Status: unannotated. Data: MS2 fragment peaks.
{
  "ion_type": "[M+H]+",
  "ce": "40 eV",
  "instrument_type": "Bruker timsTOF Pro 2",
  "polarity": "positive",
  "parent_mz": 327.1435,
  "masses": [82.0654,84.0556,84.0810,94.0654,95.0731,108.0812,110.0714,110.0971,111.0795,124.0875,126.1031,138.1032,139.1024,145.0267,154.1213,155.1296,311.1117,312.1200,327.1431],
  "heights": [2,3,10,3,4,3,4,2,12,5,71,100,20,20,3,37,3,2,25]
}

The [M+H]+ assignment implies a neutral mass of 327.1435 - 1.0073 = 326.1362 Da.
Accurate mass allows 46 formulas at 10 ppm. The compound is C15H17F3N4O (+2.4 ppm, 8 rings plus double bonds).
Reading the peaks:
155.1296 C7H15N4+, loss of C8H3F3O
145.0267 C7H4F3+, loss of C8H14N4O
126.1031 C6H12N3+, loss of C9H6F3NO
124.0875 C6H10N3+, loss of C9H8F3NO
110.0714 C5H8N3+, loss of C10H10F3NO
Structural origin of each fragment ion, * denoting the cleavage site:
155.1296 *NCc1nnc(C(C)C)n1C
145.0267 *Cc1cc(F)c(F)cc1F
126.1031 *c1nnc(C(C)C)n1C
124.0875 *c1nnc(C(C)C)n1C
Formula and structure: C15H17F3N4O; CC(C)c1nnc(CNC(=O)Cc2cc(F)c(F)cc2F)n1C
